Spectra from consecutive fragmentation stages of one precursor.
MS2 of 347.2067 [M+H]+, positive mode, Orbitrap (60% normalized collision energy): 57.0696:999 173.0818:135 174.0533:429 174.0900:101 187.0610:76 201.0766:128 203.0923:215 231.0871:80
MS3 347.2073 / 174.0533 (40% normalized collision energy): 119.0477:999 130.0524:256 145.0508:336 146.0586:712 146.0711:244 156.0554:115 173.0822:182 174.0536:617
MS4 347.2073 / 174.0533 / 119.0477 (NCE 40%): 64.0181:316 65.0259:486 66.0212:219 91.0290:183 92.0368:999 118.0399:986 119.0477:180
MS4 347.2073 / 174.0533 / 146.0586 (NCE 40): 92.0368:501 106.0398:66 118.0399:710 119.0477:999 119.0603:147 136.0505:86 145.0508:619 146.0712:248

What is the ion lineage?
C18H27N4O3+, minus C10H21O2 gives C8H6N4O+, minus C2HNO gives C6H5N3+
C18H27N4O3+, minus C10H21O2 gives C8H6N4O+, minus CO gives C7H6N4+
What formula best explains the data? C18H26N4O3. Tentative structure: C1COCCN1c1ccc(NC(=O)C(CC)CCCC)c2nonc12.
